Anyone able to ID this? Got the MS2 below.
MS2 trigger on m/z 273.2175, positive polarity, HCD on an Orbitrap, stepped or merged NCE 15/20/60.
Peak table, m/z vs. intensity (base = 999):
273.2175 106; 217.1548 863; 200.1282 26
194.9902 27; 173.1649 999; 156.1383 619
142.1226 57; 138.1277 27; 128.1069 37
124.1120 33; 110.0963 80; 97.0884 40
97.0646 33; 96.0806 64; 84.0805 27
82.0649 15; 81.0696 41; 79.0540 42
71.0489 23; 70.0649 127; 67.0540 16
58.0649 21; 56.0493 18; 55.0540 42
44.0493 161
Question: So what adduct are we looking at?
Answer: [M+H]+
Question: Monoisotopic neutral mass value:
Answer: 272.2100
Question: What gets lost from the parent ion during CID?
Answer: C4H8 (butene) to 217.1548; C5H8O2 (C5H8O2 (Boc group as isobutene + CO2)) to 173.1649
Question: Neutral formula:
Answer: C14H28N2O3
Question: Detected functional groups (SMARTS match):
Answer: primary amine, carbamate
Question: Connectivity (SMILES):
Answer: CN(C(=O)OC(C)(C)C)C(CN)CC1CCCOC1
